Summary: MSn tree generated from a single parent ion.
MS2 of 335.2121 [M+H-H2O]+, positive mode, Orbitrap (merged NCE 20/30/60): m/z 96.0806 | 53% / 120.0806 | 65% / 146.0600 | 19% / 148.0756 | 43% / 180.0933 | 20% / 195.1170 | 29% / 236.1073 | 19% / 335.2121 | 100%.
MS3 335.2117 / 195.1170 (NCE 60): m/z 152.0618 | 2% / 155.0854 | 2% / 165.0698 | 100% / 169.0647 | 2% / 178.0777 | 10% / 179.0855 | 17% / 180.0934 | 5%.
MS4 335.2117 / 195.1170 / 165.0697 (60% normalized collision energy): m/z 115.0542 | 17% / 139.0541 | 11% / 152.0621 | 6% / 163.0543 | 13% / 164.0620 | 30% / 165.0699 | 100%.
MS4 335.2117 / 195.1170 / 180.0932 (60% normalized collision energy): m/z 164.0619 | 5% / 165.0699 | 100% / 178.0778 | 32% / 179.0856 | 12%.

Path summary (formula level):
C22H27N2O+, minus C7H12N2O gives C15H15+, minus C2H6 gives C13H9+
C22H27N2O+, minus C7H12N2O gives C15H15+, minus CH3 gives C14H12+
formula	C22H28N2O2
smiles	Cc1ccc(C(O)(C(=O)NNC2CCCCC2)c2ccc(C)cc2)cc1
name	N'-cyclohexyl-2-hydroxy-2,2-bis(4-methylphenyl)acetohydrazide
